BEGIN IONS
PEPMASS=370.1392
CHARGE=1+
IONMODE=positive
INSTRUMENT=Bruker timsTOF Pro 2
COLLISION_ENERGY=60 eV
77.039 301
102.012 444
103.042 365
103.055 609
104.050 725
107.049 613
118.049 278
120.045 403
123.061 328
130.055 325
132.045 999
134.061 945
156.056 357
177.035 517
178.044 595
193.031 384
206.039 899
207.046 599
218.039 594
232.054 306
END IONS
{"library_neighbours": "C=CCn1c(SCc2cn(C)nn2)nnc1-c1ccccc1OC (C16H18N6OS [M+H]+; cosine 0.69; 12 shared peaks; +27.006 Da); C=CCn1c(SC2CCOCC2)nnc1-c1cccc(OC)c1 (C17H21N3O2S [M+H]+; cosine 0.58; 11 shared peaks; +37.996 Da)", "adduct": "[M+H]+", "formula": "C20H20FN3OS", "fragments": "232.054 C11H10N3OS+, 218.039 C10H8N3OS+, 207.046 C9H9N3OS+, 206.039 C9H8N3OS+, 123.061 C8H8F+, 107.049 C7H7O+, 103.055 C8H7+, 77.039 C6H5+", "smiles": "C=CCn1c(SC(C)c2ccc(F)cc2)nnc1-c1ccccc1OC", "name": "3-{[1-(4-fluorophenyl)ethyl]sulfanyl}-5-(2-methoxyphenyl)-4-(prop-2-en-1-yl)-4H-1,2,4-triazole"}
